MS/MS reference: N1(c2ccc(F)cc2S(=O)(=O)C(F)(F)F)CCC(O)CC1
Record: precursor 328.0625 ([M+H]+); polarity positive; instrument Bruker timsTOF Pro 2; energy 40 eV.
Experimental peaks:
abundant, > 30 %: 124.056 / 256.005 [C8H6F4NO2S+] / 123.049 / 177.095 [C11H12FN+] / 162.072 [C10H9FN+] / 122.041
less abundant, 5–30 %: 176.088 / 111.048 / 148.056 [C9H7FN+] / 150.072 [C9H9FN+] / 149.064 / 137.064 / 328.064 [C12H14F4NO3S+]
low abundance, ≤ 5 %: 166.067 / 136.056 / 310.051 [C12H12F4NO2S+] / 195.106 [C11H14FNO+] / 135.061 / 258.001 [C10H6F2NO3S+] / 67.055 [C5H7+]
